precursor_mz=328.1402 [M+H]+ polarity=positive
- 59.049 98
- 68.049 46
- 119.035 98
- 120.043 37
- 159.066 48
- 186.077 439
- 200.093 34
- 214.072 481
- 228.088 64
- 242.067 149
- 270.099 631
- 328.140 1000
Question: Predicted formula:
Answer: C16H17N5O3
Question: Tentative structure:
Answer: N(c1ccc2c(c1)OCCO2)c1ncnc2c1ncn2CCOC
Question: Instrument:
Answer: Orbitrap ID-X, MSn scans merged into one pseudo-MS2
Question: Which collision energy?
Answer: merged NCE 20/40/60
